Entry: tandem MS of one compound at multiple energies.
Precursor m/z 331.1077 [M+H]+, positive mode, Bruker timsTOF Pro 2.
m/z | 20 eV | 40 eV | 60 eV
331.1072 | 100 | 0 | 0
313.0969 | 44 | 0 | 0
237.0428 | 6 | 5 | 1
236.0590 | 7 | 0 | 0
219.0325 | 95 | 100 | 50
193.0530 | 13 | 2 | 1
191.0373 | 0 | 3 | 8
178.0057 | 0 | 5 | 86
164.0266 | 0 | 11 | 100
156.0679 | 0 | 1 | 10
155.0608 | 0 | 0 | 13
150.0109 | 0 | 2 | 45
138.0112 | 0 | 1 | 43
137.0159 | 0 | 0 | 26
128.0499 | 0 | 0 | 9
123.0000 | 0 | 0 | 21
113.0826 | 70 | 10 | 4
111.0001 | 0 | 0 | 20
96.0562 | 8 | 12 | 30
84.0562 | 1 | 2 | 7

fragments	313.0969 C15H14ClN6+; 219.0325 C11H8ClN2O+; 193.0530 C10H10ClN2+; 156.0679 C10H8N2+; 155.0608 C10H7N2+; 113.0826 C4H9N4+; 111.0001 C6H4Cl+; 96.0562 C4H6N3+
formula	C15H15ClN6O
name	2-(3-chlorophenyl)-5-methyl-N-[2-(4H-1,2,4-triazol-3-yl)ethyl]-1H-imidazole-4-carboxamide
smiles	Cc1[nH]c(-c2cccc(Cl)c2)nc1C(=O)NCCc1nnc[nH]1
